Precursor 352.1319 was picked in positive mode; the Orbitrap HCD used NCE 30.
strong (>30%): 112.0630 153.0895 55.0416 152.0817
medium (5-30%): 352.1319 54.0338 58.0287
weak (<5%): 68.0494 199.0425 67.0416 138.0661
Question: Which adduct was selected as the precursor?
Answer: [M+H]+
Question: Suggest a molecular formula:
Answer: C16H21N3O4S
Question: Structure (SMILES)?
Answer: CCOc1ccc(S(=O)(=O)N2CCOc3c2c(C)nn3C)cc1C
